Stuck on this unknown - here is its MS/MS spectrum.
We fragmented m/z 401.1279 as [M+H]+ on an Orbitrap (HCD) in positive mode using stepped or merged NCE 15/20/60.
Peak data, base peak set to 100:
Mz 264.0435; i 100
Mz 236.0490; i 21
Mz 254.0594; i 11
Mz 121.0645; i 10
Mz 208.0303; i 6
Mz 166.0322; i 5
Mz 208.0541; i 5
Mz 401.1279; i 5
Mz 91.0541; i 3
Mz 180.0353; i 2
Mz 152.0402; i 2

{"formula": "C19H20N4O4S", "smiles": "C1CC1N1C(=O)CSc2cnn(CC(=O)NCc3cccc(OC)c3)c(=O)c21"}
